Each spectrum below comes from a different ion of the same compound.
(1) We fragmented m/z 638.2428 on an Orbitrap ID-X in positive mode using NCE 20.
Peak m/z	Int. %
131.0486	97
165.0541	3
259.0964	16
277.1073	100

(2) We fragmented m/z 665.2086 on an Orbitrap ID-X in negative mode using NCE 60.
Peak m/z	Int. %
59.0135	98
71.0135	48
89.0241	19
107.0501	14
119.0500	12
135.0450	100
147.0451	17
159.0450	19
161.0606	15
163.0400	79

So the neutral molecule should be 620.2090 from 638.2428 as [M+NH4]+, 620.2104 from 665.2086 as [M+HCOO]-.
Question: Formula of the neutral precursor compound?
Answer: C30H36O14
Question: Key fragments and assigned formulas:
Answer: from the [M+NH4]+ precursor, 277.1073 C15H17O5+, 259.0964 C15H15O4+, 131.0486 C9H7O+
Question: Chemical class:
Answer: Terpene glycosides
Question: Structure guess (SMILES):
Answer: CC1=CC(=O)C2(OC3OC(C)C(O)C(O)C3OC(=O)C=Cc3ccccc3)C=COC(OC3OC(CO)C(O)C(O)C3O)C12
